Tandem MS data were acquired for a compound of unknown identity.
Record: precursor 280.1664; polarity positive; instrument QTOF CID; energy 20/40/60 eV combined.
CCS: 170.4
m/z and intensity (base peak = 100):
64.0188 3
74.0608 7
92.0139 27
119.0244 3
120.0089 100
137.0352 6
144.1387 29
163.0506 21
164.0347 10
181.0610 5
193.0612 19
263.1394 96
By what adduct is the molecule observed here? [M+H]+. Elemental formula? C14H21N3O3. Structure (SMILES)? C1C(C(C)(C)C)OCCN1C(=O)c1ccc(C(N)=O)[nH]1.
